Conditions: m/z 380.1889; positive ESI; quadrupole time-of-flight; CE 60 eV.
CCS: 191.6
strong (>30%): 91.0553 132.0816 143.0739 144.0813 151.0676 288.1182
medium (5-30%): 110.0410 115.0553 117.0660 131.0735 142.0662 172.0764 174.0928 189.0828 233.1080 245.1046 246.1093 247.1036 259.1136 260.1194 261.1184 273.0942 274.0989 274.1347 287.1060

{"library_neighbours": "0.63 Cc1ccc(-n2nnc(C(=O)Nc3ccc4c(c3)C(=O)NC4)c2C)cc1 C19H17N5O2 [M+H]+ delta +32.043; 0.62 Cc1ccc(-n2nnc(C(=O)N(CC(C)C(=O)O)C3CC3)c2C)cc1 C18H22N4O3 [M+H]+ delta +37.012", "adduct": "[M+H]+", "neutral_mass": "379.1808", "candidate_formulas": "C21H22FN5O (+2.1 ppm), C18H28F3NO2S (+6.2 ppm), C18H26FN5OS (-6.8 ppm), C13H29ClF3N5S (+8.4 ppm); 61 CHNOPSFCl formulas within 10 ppm", "formula": "C21H22FN5O", "fragments": "274.0989 C17H12N3O+, 261.1184 C13H14FN4O+, 151.0676 C8H8FN2+", "smiles": "Cc1ccc(-n2nnc(C(=O)N3CCCN(C)c4ccc(F)cc43)c2C)cc1"}
